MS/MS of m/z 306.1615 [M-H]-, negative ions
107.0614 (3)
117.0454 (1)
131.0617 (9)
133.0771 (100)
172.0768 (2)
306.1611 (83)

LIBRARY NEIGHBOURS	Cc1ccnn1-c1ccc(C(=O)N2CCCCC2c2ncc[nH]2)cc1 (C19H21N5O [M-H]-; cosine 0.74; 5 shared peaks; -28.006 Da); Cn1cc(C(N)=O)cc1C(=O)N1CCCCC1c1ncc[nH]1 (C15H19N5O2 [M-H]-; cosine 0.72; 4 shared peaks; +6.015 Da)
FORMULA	C19H21N3O
FRAGMENTS	133.0771 C8H9N2-; 131.0617 C8H7N2-
NAME	4-cyclopropyl-2-methyl-N-{[(1R,2R)-2-phenylcyclopropyl]methyl}pyrimidine-5-carboxamide
SMILES	Cc1ncc(C(=O)NCC2CC2c2ccccc2)c(C2CC2)n1
INSTRUMENT	Bruker timsTOF Pro 2
COLLISION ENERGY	20/40/60 eV combined
CCS	183.6
